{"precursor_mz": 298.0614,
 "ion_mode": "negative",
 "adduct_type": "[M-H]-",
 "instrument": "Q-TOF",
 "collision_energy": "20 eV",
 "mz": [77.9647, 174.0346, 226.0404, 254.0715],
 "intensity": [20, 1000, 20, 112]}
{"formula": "C10H13N5O4S", "smiles": "CCn1cc(S(=O)(=O)Nc2cc(C(=O)O)n(C)n2)cn1"}
